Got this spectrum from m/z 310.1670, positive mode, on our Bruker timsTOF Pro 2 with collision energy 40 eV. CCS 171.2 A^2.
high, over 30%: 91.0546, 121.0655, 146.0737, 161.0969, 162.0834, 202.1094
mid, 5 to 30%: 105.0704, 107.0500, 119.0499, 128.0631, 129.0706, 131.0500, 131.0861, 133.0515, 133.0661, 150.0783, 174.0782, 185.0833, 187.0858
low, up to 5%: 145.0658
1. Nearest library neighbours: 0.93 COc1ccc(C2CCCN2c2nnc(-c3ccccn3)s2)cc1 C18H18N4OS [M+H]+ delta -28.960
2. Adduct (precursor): [M+H]+
3. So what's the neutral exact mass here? 309.1590
4. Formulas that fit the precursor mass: C17H19N5O (+2.5 ppm), C15H24N3O2P (-2.9 ppm), C13H24FNO6 (+3.1 ppm), C16H23NO5 (+6.8 ppm); 21 CHNOPSFCl formulas within 10 ppm
5. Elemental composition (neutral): C17H19N5O
6. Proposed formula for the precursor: C17H20N5O+
7. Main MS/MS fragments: 202.1094 C10H12N5+, 161.0969 C11H13O+, 91.0546 C7H7+
8. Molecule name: 2-(4-methoxyphenyl)-1-{1-methyl-1H-pyrazolo[3,4-d]pyrimidin-4-yl}pyrrolidine
9. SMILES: COc1ccc(C2CCCN2c2ncnc3c2cnn3C)cc1
